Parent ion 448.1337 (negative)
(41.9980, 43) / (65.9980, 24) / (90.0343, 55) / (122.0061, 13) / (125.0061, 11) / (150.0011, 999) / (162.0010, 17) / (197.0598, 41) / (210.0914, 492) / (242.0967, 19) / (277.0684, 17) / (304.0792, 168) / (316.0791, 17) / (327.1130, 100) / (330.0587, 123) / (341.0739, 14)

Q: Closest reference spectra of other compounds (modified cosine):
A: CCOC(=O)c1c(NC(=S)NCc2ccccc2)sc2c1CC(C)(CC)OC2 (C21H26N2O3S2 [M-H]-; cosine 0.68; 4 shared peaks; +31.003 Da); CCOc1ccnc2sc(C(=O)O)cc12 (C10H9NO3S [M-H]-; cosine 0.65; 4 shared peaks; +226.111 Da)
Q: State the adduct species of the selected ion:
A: [M-H]-
Q: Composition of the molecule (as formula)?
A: C24H23N3O4S
Q: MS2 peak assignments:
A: 330.0587 C20H12NO2S-; 304.0792 C19H14NOS-; 90.0343 C6H4N-; 41.9980 CNO-
Q: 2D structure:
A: c1(-c2ccc(C(=O)Nc3sc4c(c3C(=O)NC)CCN(C(=O)OC)C4)cc2)ccccc1
Q: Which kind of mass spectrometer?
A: Orbitrap ID-X
Q: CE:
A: NCE 60
